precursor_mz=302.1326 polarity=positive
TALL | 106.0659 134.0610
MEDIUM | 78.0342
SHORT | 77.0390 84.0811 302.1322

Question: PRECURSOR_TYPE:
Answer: [M+H]+
Question: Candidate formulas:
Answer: C10H18F3N3O4 (+1.3 ppm), C16H19N3OS (+1.5 ppm), C15H21ClFNO2 (+2.8 ppm), C15H24ClNOS (-4.6 ppm); 33 CHNOPSFCl formulas within 10 ppm
Question: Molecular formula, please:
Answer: C16H19N3OS
Question: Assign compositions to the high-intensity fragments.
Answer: 134.0610 C8H8NO+; 106.0659 C7H8N+; 78.0342 C5H4N+
Question: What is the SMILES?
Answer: O=C(CCc1ccccn1)N1CCCCC1c1nccs1
Question: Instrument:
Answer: Bruker timsTOF Pro 2
Question: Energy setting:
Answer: 20/40/60 eV combined
Question: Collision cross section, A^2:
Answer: 167.9
